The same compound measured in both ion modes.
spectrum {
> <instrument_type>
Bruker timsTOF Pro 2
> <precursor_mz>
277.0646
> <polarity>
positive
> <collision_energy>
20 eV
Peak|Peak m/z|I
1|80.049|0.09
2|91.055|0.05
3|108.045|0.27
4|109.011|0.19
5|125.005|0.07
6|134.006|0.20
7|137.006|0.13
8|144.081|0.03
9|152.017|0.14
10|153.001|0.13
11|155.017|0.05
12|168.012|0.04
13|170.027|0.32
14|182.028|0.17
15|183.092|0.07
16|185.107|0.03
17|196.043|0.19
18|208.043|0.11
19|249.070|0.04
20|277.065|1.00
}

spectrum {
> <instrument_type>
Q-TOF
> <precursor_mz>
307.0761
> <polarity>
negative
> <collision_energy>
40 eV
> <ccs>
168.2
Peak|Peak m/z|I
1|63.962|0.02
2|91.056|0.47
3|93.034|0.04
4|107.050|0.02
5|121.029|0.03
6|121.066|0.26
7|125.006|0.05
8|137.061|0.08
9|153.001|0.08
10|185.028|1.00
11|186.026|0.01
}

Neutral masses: 308.0835 from 277.0646 as [M+H-CH3OH]+; 308.0834 from 307.0761 as [M-H]-.
Question: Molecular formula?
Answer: C14H16N2O4S
Question: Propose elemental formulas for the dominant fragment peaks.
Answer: from the [M-H]- precursor, 185.028 C8H9O3S-, 153.001 C7H5O2S-, 125.006 C6H5OS-, 121.066 C8H9O-, 91.056 C7H7-
Question: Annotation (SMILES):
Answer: COCc1ccccc1S(=O)(=O)Nc1nocc1C1CC1
